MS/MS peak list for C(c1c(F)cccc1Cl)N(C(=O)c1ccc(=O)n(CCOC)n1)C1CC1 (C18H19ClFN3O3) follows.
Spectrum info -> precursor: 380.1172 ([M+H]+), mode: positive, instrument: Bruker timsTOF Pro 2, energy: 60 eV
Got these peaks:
BIG PEAKS (over 30%):
143.006 [C7H5ClF+]
MID-SIZE PEAKS (5 to 30%):
107.029 [C7H4F+]; 108.037 [C7H5F+]
SMALL PEAKS (up to 5%):
83.029; 116.991
CCS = 184.6
